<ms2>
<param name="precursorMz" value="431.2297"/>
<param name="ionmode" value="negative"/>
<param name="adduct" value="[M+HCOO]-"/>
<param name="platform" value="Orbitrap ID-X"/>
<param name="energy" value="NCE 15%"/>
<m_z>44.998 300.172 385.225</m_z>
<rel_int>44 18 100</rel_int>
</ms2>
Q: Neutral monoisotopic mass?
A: 386.2318
Q: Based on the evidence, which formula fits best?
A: C21H30N4O3
Q: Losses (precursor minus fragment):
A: CH2O2 (formic acid from the adduct) to 385.225
Q: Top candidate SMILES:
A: CN(CC1CCN(C(=O)Nc2ccccc2)CC1)C(=O)CCN1CCCC1=O
